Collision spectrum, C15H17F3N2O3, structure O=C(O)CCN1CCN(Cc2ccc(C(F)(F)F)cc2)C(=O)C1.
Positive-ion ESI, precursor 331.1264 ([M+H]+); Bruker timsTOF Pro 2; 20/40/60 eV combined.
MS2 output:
-----
(159.0418, 100)
(303.1317, 43)
(331.1267, 37)
(202.0841, 25)
(271.1057, 23)
(130.0865, 17)
(243.1105, 16)
(109.0451, 14)
(116.0708, 13)
(259.1419, 7)
(200.0685, 7)
(216.0991, 5)
-----
CCS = 179.7
